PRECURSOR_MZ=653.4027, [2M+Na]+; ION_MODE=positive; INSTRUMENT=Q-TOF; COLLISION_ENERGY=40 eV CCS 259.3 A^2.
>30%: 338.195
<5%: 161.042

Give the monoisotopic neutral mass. 315.2059. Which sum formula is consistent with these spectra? C17H25N5O. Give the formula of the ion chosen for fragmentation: C34H50N10NaO2+. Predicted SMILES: Cc1ccccc1C(NC(=O)NCc1ncnn1C)C(C)(C)C.
